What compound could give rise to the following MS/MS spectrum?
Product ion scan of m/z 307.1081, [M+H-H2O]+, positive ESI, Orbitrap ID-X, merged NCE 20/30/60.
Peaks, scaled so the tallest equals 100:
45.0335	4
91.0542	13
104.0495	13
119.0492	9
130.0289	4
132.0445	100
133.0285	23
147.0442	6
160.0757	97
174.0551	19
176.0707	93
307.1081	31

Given [M+H-H2O]+, one obtains M = 307.1081 + 17.0033 = 324.1114 Da.
Entry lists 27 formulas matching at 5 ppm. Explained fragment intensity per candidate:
C9H18FN6O4P +0.8 ppm, 99%
C18H16N2O4 +1.2 ppm, 100%
C15H17FN2O5 -2.3 ppm, 100%
C13H17ClN6O2 +3.8 ppm, 68%
C12H17N6O3P +4.4 ppm, 100%
Tied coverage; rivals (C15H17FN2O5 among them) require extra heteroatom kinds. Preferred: C18H16N2O4, +1.2 ppm, RDBE 12.
Fragment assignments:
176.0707 C10H10NO2+, loss of C8H5NO
174.0551 C10H8NO2+, loss of C8H7NO
160.0757 C10H10NO+, loss of C8H5NO2
147.0442 C9H7O2+, loss of C9H8N2O
133.0285 C8H5O2+, loss of C10H10N2O
132.0445 C8H6NO+, loss of C10H9NO2
119.0492 C8H7O+, loss of C10H8N2O2
104.0495 C7H6N+, loss of C11H9NO3
91.0542 C7H7+, loss of C11H8N2O3; benzyl/tropylium
Everything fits 2,2'-ethane-1,2-diylbis(3-hydroxy-2,3-dihydro-1H-isoindol-1-one), C18H16N2O4, SMILES O=C1c2ccccc2C(O)N1CCN1C(=O)c2ccccc2C1O.
